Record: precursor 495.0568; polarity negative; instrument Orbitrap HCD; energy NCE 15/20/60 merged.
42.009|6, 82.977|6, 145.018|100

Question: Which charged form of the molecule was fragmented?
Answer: [M-H]-
Question: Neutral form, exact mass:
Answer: 496.0646
Question: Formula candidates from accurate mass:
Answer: C29H10ClFN6 (+0.3 ppm), C15H18F2N6O7S2 (-1.1 ppm), C17H25Cl2F2O8P (+1.7 ppm), C14H23Cl2F5N2O5S (+3.2 ppm), C17H21O15P (+4.6 ppm); 300 CHNOPSFCl formulas within 5 ppm
Question: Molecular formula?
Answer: C15H18F2N6O7S2
Question: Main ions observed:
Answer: 82.977 CHF2S-
Question: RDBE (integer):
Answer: 9
Question: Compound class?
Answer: Amino acids, peptides, and analogues
Question: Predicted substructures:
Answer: carboxylic acid; amide; lactam; alcohol; methoxy; thioether
Question: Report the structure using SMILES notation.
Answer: n1nnc(SCC2=C(C(=O)O)N3C(=O)C(NC(=O)CSC(F)F)(OC)C3OC2)n1CCO
Question: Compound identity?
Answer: Flomoxef
